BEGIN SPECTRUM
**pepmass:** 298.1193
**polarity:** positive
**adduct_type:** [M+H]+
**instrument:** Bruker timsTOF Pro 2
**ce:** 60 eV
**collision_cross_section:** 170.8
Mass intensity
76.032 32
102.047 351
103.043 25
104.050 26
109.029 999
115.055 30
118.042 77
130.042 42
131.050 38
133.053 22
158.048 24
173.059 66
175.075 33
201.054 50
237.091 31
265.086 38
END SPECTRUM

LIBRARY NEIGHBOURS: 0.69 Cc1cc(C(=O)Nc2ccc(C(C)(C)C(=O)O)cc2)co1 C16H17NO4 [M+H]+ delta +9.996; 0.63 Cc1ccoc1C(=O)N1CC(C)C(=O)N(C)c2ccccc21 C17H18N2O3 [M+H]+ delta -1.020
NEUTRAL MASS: 297.1113
FORMULA: C16H15N3O3
SMILES: COc1ccccc1-c1cc(NC(=O)c2ccoc2C)[nH]n1
